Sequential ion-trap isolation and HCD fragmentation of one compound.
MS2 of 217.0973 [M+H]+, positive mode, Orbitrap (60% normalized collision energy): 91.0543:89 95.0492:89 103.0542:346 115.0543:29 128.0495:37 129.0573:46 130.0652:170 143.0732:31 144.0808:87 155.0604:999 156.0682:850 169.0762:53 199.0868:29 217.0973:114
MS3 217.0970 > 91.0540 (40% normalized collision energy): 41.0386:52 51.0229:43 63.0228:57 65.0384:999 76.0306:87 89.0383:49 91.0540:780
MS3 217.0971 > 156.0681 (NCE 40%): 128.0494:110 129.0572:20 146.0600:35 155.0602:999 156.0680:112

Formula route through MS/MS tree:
C12H13N2O2+ -(C5H6N2O2)-> C7H7+
C12H13N2O2+ -(C2H5O2)-> C10H8N2+
Which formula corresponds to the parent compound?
C12H12N2O2
What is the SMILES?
OC(=O)c1cc(C)n(-c2ccc(C)cc2)n1
